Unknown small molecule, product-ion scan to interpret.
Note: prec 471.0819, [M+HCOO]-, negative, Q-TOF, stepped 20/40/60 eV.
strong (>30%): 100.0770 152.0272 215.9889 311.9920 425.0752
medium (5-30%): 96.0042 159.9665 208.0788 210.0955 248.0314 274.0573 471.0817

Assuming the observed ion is [M+HCOO]-, M is 471.0819 - 44.9982 = 426.0837 Da.
Tolerance 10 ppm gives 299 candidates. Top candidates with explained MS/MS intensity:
C18H23N2O4PS2 0.0 ppm, 100%
C19H23ClN2O3S2 -0.4 ppm, 100%
C15H13F3N8O2S +0.6 ppm, 100%
C10H16F5N6O5P -0.7 ppm, 100%
C19H23ClN2O3S2 and C18H23N2O4PS2 explain the fragments about equally well. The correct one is C19H23ClN2O3S2 (-0.4 ppm, RDBE 9).
Can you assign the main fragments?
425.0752 C19H22ClN2O3S2-, loss of formic acid from the adduct (CH2O2)
311.9920 C13H11ClNO2S2-, loss of C7H13NO3
215.9889 C8H7ClNO2S-, loss of C12H17NO3S
152.0272 C8H7ClN-, loss of C12H17NO5S2
100.0770 C5H10NO-, loss of C15H14ClNO4S2
Bond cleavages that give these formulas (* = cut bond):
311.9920 *Cc1ccc(S(=O)(=O)N2CCc3c(Cl)cccc32)s1
215.9889 *S(=O)(=O)N1CCc2c(Cl)cccc21
152.0272 *N1CCc2c(Cl)cccc21
100.0770 *NC(=O)C(C)(C)C
ID: CC(C)(C)C(=O)NCCc1ccc(S(=O)(=O)N2CCc3c(Cl)cccc32)s1  FORMULA: C19H23ClN2O3S2
